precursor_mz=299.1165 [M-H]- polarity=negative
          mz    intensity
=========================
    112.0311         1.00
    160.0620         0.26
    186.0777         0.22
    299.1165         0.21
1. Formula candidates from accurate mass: C12H23ClF2N2S (-0.3 ppm), C14H21ClN2O3 (-1.0 ppm), C12H25FO3S2 (+2.9 ppm), C13H13FN8 (-3.1 ppm), C15H16F4N2 (-3.9 ppm); 17 CHNOPSFCl formulas within 5 ppm
2. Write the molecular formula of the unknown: C13H13FN8
3. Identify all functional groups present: piperazine; imidazole; pyrimidine; aryl fluoride
4. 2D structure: Fc1cnc(N2CCN(c3ncnc4nc[nH]c34)CC2)nc1
5. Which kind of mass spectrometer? Orbitrap ID-X
6. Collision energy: NCE 45
